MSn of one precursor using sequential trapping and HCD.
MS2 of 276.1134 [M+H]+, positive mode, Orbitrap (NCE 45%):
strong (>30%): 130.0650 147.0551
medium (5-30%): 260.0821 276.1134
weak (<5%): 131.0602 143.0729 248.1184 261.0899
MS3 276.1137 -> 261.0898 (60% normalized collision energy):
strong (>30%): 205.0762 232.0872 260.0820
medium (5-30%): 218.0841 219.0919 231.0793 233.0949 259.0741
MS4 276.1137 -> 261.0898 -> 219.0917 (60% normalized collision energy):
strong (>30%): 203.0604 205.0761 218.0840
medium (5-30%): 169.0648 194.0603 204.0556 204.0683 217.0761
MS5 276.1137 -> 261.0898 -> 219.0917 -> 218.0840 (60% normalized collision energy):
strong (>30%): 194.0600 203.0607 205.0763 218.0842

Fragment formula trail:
C17H14N3O+ -(CH3)-> C16H11N3O+ -(CNO)-> C15H11N2+ -(H)-> C15H10N2+
1. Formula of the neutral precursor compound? C17H13N3O
2. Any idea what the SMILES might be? Cn1cc(C=C2C(=O)Nc3cccnc32)c2ccccc21
